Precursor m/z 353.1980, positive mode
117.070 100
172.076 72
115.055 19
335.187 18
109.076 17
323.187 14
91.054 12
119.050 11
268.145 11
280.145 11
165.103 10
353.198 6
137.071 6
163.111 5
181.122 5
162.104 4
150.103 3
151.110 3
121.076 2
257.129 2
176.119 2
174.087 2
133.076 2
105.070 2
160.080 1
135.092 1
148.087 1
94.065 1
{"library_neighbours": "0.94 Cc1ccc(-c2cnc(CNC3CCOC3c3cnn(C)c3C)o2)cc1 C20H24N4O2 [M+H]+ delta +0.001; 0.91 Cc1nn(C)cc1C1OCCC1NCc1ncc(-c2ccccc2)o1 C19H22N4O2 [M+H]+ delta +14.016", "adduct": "[M+H]+", "neutral_mass": "352.1899", "candidate_formulas": "C20H24N4O2 (+2.3 ppm), C15H30FN2O4P (-5.7 ppm), C16H30ClFN2O3 (-6.2 ppm), C17H30F2O3S (+6.7 ppm); 40 CHNOPSFCl formulas within 10 ppm", "formula": "C20H24N4O2", "fragments": "335.187 C20H23N4O+, 323.187 C19H23N4O+, 172.076 C11H10NO+, 165.103 C9H13N2O+, 162.104 C9H12N3+, 137.071 C7H9N2O+, 109.076 C6H9N2+, 91.054 C7H7+", "smiles": "Cc1ccc(-c2cnc(CNC3CCOC3c3cn(C)nc3C)o2)cc1", "instrument": "Bruker timsTOF Pro 2", "collision_energy": "stepped 20/40/60 eV", "ccs": "190.7"}
